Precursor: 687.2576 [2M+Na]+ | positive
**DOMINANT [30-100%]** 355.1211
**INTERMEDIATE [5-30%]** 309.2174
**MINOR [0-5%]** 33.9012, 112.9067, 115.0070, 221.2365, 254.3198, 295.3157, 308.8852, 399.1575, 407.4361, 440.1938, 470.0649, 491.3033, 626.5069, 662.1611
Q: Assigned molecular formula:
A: C18H18F2N2O2
Q: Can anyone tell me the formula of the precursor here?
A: C36H36F4N4NaO4+
Q: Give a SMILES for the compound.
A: COc1ccc(CC(=O)N2CCCC2c2ccc(F)c(F)c2)nc1
Q: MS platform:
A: Bruker timsTOF Pro 2
Q: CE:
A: 40 eV
Q: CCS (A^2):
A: 289.0
